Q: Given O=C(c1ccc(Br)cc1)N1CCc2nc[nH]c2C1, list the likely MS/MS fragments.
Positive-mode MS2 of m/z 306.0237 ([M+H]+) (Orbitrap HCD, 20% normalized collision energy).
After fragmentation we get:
BEGIN PEAKS
107.0602 = 461
182.9440 = 466
199.9706 = 75
288.0132 = 104
306.0237 = 999
END PEAKS
